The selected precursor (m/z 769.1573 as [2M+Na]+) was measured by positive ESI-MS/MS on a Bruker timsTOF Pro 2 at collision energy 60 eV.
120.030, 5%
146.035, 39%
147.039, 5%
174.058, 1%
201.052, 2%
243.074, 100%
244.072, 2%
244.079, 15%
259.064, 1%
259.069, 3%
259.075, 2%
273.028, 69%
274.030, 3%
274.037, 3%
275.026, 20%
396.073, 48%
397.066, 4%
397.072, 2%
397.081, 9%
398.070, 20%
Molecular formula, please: C18H16ClN3O4. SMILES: c1(-c2ccc(Cl)cc2)nonc1NC(=O)C(C)Oc1ccccc1OC.
